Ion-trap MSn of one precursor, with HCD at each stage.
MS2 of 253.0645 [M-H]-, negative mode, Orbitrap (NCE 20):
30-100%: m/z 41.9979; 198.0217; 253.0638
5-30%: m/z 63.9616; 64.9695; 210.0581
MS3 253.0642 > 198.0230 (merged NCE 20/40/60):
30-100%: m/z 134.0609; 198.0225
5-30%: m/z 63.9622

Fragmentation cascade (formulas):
C11H13N2O3S- -(C3H5N)-> C8H8NO3S-
FORMULA: C11H14N2O3S
SMILES: Cc1ccc(S(=O)(=O)NC2CC2)cc1C(N)=O
